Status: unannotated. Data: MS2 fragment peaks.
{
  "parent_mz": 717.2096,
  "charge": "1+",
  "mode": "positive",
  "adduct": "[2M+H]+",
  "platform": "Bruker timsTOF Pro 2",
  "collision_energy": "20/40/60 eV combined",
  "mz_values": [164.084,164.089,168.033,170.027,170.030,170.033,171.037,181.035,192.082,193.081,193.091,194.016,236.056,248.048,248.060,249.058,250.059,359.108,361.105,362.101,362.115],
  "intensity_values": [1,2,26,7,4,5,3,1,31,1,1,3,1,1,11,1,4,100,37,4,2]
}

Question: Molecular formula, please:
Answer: C18H16ClFN4O
Question: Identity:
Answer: N-(4-chloro-1H-1,3-benzodiazol-2-yl)-1-(2-fluorophenyl)pyrrolidine-3-carboxamide
Question: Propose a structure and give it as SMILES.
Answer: O=C(Nc1nc2c(Cl)cccc2[nH]1)C1CCN(c2ccccc2F)C1
